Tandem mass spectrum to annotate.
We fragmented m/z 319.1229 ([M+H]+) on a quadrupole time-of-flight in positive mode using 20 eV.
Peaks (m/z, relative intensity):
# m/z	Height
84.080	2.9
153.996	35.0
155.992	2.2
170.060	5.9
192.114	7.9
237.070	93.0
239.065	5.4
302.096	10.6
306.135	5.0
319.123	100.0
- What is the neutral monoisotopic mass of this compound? 318.1150
- Elemental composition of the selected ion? C15H19N4O2S+
- Annotate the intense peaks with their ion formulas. 302.096 C15H16N3O2S+; 237.070 C11H13N2O2S+; 192.114 C10H14N3O+; 153.996 C6H4NO2S+
- Looking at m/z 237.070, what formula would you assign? C11H13N2O2S+
- Which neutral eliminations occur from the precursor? H3N (ammonia) to 302.096
- What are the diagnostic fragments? 84.080 = tetrahydropyridinium (piperidine type)
- Which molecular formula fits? C15H18N4O2S
- Unsaturation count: 9
- Groups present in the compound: amide, piperidine, thiophene, pyrazole
- Identify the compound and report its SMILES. Cc1cnn(C2CCCN(C(=O)c3ccc(C(N)=O)s3)C2)c1
